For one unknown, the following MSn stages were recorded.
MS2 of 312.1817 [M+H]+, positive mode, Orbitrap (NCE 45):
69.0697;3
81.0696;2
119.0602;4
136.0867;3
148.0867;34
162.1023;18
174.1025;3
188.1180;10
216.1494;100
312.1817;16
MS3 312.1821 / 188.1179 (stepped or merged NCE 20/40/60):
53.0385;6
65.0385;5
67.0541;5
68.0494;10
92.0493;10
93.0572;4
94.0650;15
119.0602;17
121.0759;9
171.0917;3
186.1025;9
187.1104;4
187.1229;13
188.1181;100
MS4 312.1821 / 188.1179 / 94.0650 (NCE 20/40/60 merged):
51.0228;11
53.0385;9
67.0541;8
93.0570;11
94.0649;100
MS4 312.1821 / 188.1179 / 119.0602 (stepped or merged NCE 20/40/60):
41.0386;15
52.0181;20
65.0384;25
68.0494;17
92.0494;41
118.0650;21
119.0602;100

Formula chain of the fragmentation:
C17H22N5O+, minus C6H8N2O gives C11H14N3+, minus C5H6N2 gives C6H8N+
C17H22N5O+, minus C6H8N2O gives C11H14N3+, minus C4H7N gives C7H7N2+
1. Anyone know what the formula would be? C17H21N5O
2. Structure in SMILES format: c1cnc(OCC2CCN(c3ccnc(C4CC4)n3)CC2)cn1
